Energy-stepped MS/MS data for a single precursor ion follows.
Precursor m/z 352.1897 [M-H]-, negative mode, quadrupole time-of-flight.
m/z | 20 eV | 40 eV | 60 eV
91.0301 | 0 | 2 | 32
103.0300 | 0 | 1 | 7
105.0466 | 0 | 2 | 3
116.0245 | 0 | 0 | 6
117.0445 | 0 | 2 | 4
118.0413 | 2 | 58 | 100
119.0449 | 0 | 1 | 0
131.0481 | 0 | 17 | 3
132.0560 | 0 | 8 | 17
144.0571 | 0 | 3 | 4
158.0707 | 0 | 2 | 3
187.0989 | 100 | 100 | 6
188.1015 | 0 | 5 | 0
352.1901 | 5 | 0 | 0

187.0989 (C10H11N4-) is most intense at low collision energy but is overtaken by 118.0413 (C6H4N3-) at high collision energy.
Main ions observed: 187.0989 C10H11N4-, 132.0560 C7H6N3-, 118.0413 C6H4N3-, 91.0301 C5H3N2-
Predicted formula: C18H23N7O
Propose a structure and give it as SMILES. CC(C)Cn1cc(NC(=O)N2CCN(c3ccc(C#N)cn3)CC2)cn1
